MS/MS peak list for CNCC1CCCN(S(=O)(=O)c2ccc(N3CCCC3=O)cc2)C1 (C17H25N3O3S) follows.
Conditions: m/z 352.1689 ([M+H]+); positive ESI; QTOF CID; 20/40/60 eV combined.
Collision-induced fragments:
352.171 | 100 = C17H26N3O3S+ / 321.127 | 6 = C16H21N2O3S+ / 224.039 | 21 = C10H10NO3S+ / 188.082 | 2 / 176.071 | 15 /
160.077 | 35 = C10H10NO+ / 132.045 | 3 = C8H6NO+ / 117.060 | 3 = C5H11NS+ / 104.050 | 3 = C7H6N+ / 82.065 | 3 = C5H8N+
CCS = 183.5
